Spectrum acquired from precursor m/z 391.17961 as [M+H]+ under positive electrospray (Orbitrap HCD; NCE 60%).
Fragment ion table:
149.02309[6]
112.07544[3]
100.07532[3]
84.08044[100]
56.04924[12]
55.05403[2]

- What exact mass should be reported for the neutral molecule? 390.1726
- PRECURSOR_FORMULA: C19H27N4O3S+
- Base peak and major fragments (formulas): 100.07532 C5H10NO+; 84.08044 C5H10N+; 56.04924 C3H6N+
- What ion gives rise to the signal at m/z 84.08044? C5H10N+
- How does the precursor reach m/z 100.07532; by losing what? C14H17N3O2S
- Key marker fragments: 100.07532 = methylene-morpholinium
- Neutral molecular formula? C19H26N4O3S
- RDBE: 9
- What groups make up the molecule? methoxy; tertiary amine; urea; benzene ring; morpholine; pyrrolidine; thiazole
- Structure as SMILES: COc1cc2nc(C)sc2cc1NC(=O)N1CCCC1CN1CCOCC1
